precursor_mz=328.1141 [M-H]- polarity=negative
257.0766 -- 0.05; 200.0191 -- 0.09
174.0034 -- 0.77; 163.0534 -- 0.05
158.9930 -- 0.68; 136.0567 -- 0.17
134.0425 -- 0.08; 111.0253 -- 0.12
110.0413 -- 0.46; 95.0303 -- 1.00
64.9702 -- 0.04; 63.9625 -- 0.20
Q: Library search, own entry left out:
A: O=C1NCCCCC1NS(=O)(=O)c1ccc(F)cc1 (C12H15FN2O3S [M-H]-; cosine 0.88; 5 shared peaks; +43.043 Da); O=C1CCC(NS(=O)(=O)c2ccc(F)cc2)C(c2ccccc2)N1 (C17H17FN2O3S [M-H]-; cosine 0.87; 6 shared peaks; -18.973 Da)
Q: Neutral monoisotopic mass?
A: 329.1209
Q: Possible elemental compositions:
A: C14H20FN3O3S (+1.3 ppm), C10H19F3N5O2P (-4.5 ppm), C12H17F2N7S (-6.2 ppm), C14H20F5NS (-6.9 ppm), C8H21Cl2N9O (-9.8 ppm); 52 CHNOPSFCl formulas within 10 ppm
Q: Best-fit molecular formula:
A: C14H20FN3O3S
Q: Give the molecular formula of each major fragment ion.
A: 174.0034 C6H5FNO2S-; 158.9930 C6H4FO2S-; 95.0303 C6H4F-
Q: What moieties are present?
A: amide, tertiary amine, sulfonamide, benzene ring, piperidine, aryl fluoride
Q: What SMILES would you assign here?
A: NC(=O)CCN1CCC(NS(=O)(=O)c2ccc(F)cc2)CC1
Q: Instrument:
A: Bruker timsTOF Pro 2
Q: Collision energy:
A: 60 eV
Q: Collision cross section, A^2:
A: 178.1
